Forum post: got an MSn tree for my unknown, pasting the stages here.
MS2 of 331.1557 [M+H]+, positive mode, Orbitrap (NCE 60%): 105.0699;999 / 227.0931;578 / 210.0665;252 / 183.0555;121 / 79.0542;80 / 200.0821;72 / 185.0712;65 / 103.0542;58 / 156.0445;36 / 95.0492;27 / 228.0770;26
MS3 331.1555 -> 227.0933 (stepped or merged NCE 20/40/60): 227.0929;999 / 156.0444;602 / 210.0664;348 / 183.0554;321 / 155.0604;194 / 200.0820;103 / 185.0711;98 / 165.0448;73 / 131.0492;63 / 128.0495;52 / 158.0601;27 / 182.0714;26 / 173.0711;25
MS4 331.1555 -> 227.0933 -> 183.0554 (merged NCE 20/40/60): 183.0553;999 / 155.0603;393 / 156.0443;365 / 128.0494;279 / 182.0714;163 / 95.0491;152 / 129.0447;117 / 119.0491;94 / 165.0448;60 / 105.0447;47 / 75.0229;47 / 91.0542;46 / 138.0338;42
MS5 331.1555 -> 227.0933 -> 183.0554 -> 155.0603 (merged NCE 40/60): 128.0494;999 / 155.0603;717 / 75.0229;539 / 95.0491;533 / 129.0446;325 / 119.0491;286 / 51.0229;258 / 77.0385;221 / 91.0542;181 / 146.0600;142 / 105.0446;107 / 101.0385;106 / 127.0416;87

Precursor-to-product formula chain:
C20H19N4O+ -(C8H8)-> C12H11N4O+ -(CH4N2)-> C11H7N2O+ -(CO)-> C10H7N2+
FORMULA: C20H18N4O
SMILES: CC(Nc1ncnc2[nH]c(-c3ccc(O)cc3)cc12)c1ccccc1
